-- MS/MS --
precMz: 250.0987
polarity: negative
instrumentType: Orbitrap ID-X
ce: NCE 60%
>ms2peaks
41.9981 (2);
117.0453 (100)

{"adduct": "[M-H]-", "formula": "C15H13N3O", "diagnostic_ions": "41.9981 = cyanate", "smiles": "O=C(NCc1ccccc1)c1c[nH]c2ncccc12"}
